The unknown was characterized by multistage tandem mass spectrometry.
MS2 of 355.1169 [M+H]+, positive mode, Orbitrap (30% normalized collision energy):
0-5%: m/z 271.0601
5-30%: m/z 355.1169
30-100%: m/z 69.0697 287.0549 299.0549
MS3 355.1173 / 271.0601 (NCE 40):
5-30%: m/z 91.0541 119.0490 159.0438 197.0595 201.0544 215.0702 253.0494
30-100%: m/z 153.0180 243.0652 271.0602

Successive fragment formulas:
C20H19O6+, minus C5H8O gives C15H11O5+
Top-ranked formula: C20H18O6
Anyone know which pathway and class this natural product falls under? Shikimates and Phenylpropanoids > Isoflavonoids
Compound: Glycyrrhisoflavone
Putative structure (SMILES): CC(C)=CCc1cc(-c2coc3cc(O)cc(O)c3c2=O)cc(O)c1O
